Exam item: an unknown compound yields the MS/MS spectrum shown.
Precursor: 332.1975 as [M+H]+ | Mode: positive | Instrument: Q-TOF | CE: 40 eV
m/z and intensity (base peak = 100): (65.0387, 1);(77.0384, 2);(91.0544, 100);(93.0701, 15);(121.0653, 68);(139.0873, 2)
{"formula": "C18H25N3O3", "smiles": "COCCn1cc(C2OCCC2NCc2ccccc2OC)cn1"}
